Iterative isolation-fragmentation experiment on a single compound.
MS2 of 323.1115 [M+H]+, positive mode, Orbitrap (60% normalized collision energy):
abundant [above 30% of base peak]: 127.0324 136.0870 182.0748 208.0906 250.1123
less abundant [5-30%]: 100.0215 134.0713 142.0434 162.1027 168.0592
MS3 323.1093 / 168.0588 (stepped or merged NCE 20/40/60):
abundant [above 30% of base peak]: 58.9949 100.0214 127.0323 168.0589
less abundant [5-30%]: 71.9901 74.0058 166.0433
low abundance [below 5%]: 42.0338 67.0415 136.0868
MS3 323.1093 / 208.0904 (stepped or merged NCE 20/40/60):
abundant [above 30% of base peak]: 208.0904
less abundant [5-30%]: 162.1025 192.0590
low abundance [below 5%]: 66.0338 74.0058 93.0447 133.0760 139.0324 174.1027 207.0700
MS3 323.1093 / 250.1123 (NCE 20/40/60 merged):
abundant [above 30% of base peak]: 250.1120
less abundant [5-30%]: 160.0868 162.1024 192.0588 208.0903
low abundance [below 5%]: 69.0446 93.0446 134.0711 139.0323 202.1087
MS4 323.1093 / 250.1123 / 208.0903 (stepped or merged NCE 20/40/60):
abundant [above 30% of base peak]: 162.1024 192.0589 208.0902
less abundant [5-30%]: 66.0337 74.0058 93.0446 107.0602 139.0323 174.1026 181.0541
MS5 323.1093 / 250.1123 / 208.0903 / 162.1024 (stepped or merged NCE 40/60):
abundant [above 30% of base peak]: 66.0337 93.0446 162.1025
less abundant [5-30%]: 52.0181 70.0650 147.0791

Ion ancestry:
C13H19N6S2+, minus C6H9N3S gives C7H10N3S+
C13H19N6S2+, minus C3H5N3S gives C10H14N3S+
Elemental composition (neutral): C13H18N6S2. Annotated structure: c1(N2CCN(c3nc(C)ns3)CC2)cc(C)nc(SC)n1.
